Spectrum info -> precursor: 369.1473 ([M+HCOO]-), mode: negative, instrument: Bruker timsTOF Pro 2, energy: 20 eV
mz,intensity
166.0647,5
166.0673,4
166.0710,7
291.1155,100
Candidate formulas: C16H21FN2O4 (+1.7 ppm), C14H26F2N2S2 (-4.5 ppm), C10H22FN6O3P (+4.9 ppm), C15H24F3O2P (+7.7 ppm); 40 CHNOPSFCl formulas within 10 ppm
Which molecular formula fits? C16H21FN2O4
Formula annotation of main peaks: 291.1155 C15H16FN2O3-; 166.0673 C9H9FNO-
Functional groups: ester; methoxy; urea; benzene ring; aryl fluoride
Please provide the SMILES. COC(=O)C(C)(C)CNC(=O)NC1CCOc2ccc(F)cc21
